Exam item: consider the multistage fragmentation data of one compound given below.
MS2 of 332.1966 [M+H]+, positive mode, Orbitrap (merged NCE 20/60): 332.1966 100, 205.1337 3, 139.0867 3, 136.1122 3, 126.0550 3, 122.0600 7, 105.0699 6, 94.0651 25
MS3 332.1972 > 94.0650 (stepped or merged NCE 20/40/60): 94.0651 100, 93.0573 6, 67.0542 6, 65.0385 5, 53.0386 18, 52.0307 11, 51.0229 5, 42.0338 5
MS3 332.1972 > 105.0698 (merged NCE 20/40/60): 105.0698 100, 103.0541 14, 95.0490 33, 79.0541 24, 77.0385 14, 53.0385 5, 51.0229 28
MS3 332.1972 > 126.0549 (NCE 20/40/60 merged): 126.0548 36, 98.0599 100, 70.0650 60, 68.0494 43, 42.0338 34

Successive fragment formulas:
C18H26N3O3+ -(C12H18N2O3)-> C6H8N+
C18H26N3O3+ -(C10H17N3O3)-> C8H9+
C18H26N3O3+ -(C12H18N2O)-> C6H8NO2+
Question: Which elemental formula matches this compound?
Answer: C18H25N3O3
Question: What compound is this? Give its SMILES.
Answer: CN1CC2(CC3CCC(C2)N3Cc2ccn(C)c(=O)c2)OCC1=O
